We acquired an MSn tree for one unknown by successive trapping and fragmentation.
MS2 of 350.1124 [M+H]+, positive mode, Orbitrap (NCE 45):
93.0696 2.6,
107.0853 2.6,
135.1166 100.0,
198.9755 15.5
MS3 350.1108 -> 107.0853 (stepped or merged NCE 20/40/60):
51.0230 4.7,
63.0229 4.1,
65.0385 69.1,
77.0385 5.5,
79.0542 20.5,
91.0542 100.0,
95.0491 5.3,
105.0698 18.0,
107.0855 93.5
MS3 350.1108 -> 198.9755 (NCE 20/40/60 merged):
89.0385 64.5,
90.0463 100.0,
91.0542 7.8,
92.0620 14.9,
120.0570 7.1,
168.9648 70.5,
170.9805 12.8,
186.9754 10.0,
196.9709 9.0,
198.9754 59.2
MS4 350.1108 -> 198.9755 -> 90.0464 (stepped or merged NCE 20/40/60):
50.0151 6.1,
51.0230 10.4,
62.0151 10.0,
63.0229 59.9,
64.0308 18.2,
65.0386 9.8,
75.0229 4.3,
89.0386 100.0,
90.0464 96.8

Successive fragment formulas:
C18H25BrNO+ -(C10H14BrNO)-> C8H11+
C18H25BrNO+ -(C10H17N)-> C8H8BrO+ -(CH2BrO)-> C7H6+
FORMULA: C18H24BrNO
SMILES: COc1ccc(Br)cc1CNC12CC3CC(CC(C3)C1)C2
NAME: ABMA
